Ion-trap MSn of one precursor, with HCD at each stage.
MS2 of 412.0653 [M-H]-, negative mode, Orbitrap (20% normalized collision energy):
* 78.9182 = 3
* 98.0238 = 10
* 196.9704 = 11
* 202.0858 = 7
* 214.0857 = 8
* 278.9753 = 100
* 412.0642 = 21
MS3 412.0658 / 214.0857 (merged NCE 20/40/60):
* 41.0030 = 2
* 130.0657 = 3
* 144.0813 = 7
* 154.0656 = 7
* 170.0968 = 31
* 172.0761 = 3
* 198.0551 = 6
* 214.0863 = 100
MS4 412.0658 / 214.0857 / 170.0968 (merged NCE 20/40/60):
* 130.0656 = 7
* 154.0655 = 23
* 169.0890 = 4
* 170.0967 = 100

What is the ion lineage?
C20H19BrN3O2-, minus C7H7BrN2 gives C13H12NO2-, minus CO2 gives C12H12N-
Formula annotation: C20H20BrN3O2. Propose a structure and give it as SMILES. Cc1ccc(N2CC(C(=O)NN=Cc3ccc(Br)cc3)CC2=O)c(C)c1.
